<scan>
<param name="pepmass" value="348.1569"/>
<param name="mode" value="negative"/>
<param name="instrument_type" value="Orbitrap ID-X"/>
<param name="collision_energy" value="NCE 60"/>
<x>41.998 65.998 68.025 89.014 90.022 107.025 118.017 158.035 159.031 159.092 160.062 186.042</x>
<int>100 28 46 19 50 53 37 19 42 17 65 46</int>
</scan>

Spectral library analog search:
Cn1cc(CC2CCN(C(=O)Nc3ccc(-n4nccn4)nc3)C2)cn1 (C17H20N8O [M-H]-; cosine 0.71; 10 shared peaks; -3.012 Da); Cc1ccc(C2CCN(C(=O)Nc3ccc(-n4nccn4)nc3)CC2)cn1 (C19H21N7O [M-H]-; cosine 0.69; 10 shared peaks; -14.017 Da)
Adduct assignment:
[M-H]-
Formula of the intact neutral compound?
C18H19N7O
Identify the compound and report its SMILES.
O=C(Nc1ccc(-n2nccn2)nc1)N1CCC(c2cccnc2)CC1
